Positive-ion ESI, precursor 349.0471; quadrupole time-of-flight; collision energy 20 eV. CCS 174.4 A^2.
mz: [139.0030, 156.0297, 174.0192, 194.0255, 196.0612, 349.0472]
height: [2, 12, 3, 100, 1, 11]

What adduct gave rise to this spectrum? [M+H]+
Based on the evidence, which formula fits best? C13H11F3N2O4S
Compound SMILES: c1(C(=O)O)coc(C(=O)NC(CC)c2nc(C(F)(F)F)cs2)c1
